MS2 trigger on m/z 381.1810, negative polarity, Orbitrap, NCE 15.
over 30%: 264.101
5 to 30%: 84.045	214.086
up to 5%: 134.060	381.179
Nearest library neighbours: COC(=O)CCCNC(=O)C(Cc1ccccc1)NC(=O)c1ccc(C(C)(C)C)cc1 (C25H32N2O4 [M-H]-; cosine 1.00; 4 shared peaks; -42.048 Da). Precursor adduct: [M-H]-. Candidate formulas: C19H30ClF3O2 (-1.0 ppm), C22H26N2O4 (-2.6 ppm), C22H32ClFS (-3.8 ppm); 36 CHNOPSFCl formulas within 5 ppm. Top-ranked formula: C22H26N2O4. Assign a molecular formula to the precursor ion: C22H25N2O4-. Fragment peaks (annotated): 264.101 C17H14NO2-; 214.086 C13H12NO2-; 84.045 C4H6NO-. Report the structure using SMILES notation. COC(=O)CCCNC(=O)C(Cc1ccccc1)NC(=O)c1ccc(C)cc1.
